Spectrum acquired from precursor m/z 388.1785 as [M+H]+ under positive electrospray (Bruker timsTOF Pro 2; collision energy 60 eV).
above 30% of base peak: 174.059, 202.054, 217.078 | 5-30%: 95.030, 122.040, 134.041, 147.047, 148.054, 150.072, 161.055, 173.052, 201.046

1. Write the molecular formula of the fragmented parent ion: C19H23FN5O3+
2. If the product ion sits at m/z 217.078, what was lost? C7H13N3O2
3. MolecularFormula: C19H22FN5O3
4. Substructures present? amide, methoxy, benzene ring, pyrazole, aryl fluoride
5. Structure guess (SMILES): CCc1c(C(=O)N(C)Cc2nc(CCOC)no2)cnn1-c1ccc(F)cc1
